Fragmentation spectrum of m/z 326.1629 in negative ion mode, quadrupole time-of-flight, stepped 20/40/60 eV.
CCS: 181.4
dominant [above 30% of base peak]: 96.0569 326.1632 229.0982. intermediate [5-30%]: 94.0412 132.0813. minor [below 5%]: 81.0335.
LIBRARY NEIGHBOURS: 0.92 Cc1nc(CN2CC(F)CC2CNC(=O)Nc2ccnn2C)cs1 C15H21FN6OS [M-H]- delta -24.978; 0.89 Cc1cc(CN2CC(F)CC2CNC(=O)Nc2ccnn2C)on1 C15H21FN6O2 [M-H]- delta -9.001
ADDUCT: [M-H]-
FORMULA: C17H21N5O2
FRAGMENTS: 229.0982 C13H13N2O2-, 132.0813 C9H10N-, 96.0569 C4H6N3-, 94.0412 C4H4N3-
GROUPS: amide; lactam; benzene ring
SMILES: c1(CN2CCC(NC(=O)Cc3cnnn3C)C2=O)ccc(C)cc1
NAME: 2-(1-methyl-1H-1,2,3-triazol-5-yl)-N-{1-[(4-methylphenyl)methyl]-2-oxopyrrolidin-3-yl}acetamide
